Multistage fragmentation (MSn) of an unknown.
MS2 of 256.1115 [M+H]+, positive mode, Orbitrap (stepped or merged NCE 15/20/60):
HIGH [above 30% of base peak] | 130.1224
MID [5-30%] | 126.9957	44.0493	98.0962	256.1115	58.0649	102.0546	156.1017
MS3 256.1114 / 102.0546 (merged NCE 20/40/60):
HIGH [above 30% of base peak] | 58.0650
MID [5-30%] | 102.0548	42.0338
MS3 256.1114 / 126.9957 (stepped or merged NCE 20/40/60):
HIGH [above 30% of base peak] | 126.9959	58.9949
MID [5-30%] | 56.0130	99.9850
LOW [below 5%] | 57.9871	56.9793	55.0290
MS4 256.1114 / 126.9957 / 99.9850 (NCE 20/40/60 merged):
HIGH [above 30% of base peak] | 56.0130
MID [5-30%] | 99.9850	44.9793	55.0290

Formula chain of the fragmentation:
C11H18N3O2S+, minus C7H15NO gives C4H3N2OS+, minus CHN gives C3H2NOS+
FORMULA: C11H17N3O2S
SMILES: COC1CCCN(C(=O)Nc2nccs2)CC1
